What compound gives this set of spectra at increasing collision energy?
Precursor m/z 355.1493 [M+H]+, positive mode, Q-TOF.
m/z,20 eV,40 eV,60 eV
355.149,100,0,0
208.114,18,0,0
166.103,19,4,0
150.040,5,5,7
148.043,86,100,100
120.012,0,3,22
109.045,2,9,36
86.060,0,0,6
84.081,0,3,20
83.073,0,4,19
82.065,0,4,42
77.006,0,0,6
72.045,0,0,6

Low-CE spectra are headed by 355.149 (C17H24FN2O3S+); high-CE spectra are headed by 148.043 (C5H10NO2S+).
Which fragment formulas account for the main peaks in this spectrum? 208.114 C12H15FNO+, 166.103 C10H13FN+, 148.043 C5H10NO2S+, 120.012 C3H6NO2S+, 109.045 C7H6F+, 84.081 C5H10N+, 83.073 C5H9N+, 82.065 C5H8N+. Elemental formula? C17H23FN2O3S. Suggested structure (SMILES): C(=O)(CC1CS(=O)(=O)CCN1C)N(Cc1ccccc1F)C1CC1. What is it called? N-cyclopropyl-N-[(2-fluorophenyl)methyl]-2-(4-methyl-1,1-dioxo-1lambda6-thiomorpholin-3-yl)acetamide.
